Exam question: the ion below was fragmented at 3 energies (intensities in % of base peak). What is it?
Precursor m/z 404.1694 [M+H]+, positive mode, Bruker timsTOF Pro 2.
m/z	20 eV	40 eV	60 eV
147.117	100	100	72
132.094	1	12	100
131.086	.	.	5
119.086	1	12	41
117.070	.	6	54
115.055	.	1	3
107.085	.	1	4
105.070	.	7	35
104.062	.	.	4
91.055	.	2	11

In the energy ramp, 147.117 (C11H15+) starts as the base peak and 132.094 (C10H12+) ends as it.
Fragments: 147.117 C11H15+, 132.094 C10H12+, 117.070 C9H9+
Formula: C22H26FNO3S
Smiles: CC(C)(C)c1ccc(CN(C(=O)c2ccccc2F)C2CCS(=O)(=O)C2)cc1
